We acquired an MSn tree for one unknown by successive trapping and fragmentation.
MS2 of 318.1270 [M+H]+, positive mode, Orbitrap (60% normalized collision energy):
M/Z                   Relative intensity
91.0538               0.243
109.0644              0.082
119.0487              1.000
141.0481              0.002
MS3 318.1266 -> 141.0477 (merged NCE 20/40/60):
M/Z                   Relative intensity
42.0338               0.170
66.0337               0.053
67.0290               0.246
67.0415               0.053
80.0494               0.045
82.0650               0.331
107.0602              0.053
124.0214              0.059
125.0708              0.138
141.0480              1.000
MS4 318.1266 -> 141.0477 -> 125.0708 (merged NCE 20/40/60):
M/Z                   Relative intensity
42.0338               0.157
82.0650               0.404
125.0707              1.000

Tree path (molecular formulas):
C16H20N3O2S+ -(C10H11NO2)-> C6H9N2S+
Based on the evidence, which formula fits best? C16H19N3O2S
SMILES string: Cc1cccc(C(=O)Nc2ncc(CN3CCOCC3)s2)c1
